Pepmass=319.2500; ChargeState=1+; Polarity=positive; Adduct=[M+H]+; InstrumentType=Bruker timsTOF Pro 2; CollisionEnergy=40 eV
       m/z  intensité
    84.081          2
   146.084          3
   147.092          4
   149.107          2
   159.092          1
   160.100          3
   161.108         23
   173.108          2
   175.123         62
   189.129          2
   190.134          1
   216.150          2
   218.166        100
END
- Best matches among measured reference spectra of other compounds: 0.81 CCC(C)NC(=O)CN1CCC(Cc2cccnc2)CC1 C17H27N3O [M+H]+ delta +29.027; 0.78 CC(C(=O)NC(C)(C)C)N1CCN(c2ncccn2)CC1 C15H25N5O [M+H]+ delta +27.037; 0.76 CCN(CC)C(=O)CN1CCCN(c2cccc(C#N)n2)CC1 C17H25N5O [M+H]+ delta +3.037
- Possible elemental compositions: C18H30N4O (+2.4 ppm), C18H38S2 (+3.9 ppm), C11H27FN10 (+7.2 ppm); 8 CHNOPSFCl formulas within 10 ppm
- Chemical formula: C18H30N4O
- Which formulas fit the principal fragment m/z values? 218.166 C13H20N3+, 175.123 C11H15N2+, 161.108 C10H13N2+, 147.092 C9H11N2+
- Ring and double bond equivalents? 6
- Annotation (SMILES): C1(c2nc(C)cc(C)n2)CCN(C(C)C(=O)NCC(C)C)CC1
